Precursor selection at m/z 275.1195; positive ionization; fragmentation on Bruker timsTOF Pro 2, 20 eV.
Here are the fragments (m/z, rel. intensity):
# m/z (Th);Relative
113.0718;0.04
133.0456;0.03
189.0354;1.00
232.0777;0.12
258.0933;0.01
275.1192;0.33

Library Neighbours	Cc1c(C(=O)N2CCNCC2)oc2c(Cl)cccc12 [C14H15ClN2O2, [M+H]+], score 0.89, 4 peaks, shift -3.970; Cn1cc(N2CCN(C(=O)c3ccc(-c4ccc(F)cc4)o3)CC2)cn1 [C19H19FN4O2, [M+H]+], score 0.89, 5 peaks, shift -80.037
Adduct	[M+H]+
Neutral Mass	274.1118
Candidate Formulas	C15H15FN2O2 (+1.7 ppm), C15H18N2OS (-6.4 ppm), C10H18N4O3S (+8.3 ppm); 25 CHNOPSFCl formulas within 10 ppm
Formula	C15H15FN2O2
Smiles	O=C(c1ccc(-c2ccc(F)cc2)o1)N1CCNCC1
